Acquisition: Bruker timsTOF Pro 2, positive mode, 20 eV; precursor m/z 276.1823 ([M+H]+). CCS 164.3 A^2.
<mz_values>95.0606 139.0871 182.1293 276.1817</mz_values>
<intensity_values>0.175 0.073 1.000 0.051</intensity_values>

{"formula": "C14H21N5O", "fragments": "182.1293 C9H16N3O+, 139.0871 C7H11N2O+, 95.0606 C5H7N2+", "smiles": "Cc1nnc(C2CCCN(Cc3c[nH]nc3C)C2C)o1"}
